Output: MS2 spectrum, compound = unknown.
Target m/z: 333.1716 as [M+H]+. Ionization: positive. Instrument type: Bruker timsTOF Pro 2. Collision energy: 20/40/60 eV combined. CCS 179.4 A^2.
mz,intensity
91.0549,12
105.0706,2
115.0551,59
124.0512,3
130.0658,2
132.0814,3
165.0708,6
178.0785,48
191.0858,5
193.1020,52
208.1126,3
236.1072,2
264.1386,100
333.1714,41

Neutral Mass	332.1637
Precursor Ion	C20H21N4O+
Formula	C20H20N4O
Groups	amide, benzene ring
Smiles	c1cccc(C2CN(C(=O)CCn3cncn3)Cc3ccccc32)c1
